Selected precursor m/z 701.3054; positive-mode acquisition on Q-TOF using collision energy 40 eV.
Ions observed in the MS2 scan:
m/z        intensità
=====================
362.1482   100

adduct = [2M+Na]+
formula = C19H21N3O3
precursor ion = C38H42N6NaO6+
fragments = 362.1482 C19H21N3NaO3+
